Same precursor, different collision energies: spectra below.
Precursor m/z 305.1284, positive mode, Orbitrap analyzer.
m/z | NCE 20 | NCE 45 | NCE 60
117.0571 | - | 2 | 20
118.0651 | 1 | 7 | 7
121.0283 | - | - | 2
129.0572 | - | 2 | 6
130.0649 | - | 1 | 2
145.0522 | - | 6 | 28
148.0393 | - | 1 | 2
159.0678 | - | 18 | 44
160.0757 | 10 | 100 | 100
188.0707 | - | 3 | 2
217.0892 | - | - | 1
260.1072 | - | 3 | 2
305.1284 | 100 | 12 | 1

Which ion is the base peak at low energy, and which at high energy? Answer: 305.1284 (C19H17N2O2+) and 160.0757 (C10H10NO+), respectively.
Adduct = [M+H]+
Fragments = 160.0757 C10H10NO+; 159.0678 C10H9NO+; 145.0522 C9H7NO+; 117.0571 C8H7N+
Formula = C19H16N2O2
Smiles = COc1ccc2nccc(C(=O)N3Cc4ccccc4C3)c2c1
